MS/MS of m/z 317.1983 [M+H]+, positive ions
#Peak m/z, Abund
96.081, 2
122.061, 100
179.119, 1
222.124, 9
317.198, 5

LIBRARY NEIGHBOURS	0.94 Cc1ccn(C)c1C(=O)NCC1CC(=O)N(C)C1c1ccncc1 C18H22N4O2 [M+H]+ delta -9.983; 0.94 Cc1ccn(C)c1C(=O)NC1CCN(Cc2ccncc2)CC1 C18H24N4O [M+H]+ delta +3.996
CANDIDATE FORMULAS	C16H29ClN2O2 (-2.3 ppm), C17H24N4O2 (+3.5 ppm), C12H22F2N8 (-8.0 ppm), C22H24N2 (-9.3 ppm); 19 CHNOPSFCl formulas within 10 ppm
FORMULA	C17H24N4O2
PRECURSOR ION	C17H25N4O2+
FRAGMENTS	222.124 C11H16N3O2+; 122.061 C7H8NO+
SMILES	CCc1nnc(CC2CCC(NC(=O)c3ccn(C)c3C)C2)o1
NAME	N-[(1S,3R)-3-[(5-ethyl-1,3,4-oxadiazol-2-yl)methyl]cyclopentyl]-1,2-dimethyl-1H-pyrrole-3-carboxamide
INSTRUMENT	Bruker timsTOF Pro 2
COLLISION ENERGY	20 eV
CCS	176.2
